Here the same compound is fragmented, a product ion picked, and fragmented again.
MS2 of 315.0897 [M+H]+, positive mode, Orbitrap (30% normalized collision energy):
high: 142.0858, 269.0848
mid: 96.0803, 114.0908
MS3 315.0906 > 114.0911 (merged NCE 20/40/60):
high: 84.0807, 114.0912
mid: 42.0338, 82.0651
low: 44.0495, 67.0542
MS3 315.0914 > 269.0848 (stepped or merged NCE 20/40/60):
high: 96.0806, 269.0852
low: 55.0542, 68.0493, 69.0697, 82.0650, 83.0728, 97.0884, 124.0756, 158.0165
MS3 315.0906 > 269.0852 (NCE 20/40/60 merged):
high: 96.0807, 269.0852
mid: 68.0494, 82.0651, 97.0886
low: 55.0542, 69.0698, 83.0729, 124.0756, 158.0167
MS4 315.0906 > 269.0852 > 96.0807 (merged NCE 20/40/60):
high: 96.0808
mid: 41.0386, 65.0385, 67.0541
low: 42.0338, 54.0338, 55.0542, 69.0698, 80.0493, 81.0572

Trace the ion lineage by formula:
C14H17ClFN2O3+ -(C8H5ClFNO2)-> C6H12NO+
C14H17ClFN2O3+ -(CH2O2)-> C13H15ClFN2O+ -(C7H5ClFNO)-> C6H10N+
1. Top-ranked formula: C14H16ClFN2O3
2. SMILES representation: CC1(C(=O)O)CCCN1CC(=O)Nc1ccc(F)cc1Cl
